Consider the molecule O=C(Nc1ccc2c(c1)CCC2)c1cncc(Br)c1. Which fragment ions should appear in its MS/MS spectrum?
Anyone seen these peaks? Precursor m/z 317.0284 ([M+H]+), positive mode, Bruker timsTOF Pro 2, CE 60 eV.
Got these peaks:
76.0189:5 78.0343:44 79.0422:100 91.0547:10 105.0714:3 115.0551:20 116.0629:2 117.0575:4 117.0713:7 132.0442:4 132.0817:15 155.9449:18 156.9515:12 157.9604:25 181.0772:4 192.0795:5 210.0922:5
CCS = 168.3
